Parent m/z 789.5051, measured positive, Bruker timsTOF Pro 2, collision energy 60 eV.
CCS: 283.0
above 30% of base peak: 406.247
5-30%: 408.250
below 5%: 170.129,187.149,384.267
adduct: [2M+Na]+
formula: C23H33N3O2
fragments: 406.247 C23H33N3NaO2+, 170.129 C8H16N3O+
groups: amide, urea, benzene ring, piperidine
smiles: CC(C)c1ccc(C2(C(=O)N3CCCC(N4CCNC4=O)C3)CCCC2)cc1
